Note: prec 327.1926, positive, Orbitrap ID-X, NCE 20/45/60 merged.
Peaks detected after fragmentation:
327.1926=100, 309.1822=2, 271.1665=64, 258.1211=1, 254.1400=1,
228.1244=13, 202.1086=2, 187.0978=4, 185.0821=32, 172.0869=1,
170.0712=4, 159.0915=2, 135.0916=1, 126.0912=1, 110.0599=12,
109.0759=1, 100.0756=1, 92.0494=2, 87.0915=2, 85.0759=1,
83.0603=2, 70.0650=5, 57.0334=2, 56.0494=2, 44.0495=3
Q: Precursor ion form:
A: [M+H]+
Q: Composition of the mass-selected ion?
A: C17H23N6O+
Q: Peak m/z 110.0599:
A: C6H8NO+
Q: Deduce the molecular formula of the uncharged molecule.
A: C17H22N6O
Q: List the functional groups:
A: amide, aniline nitrogen, pyridine, piperazine
Q: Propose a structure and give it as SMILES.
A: CCC(=O)N1CCN(c2ccc(Nc3cccc(C)n3)nn2)CC1
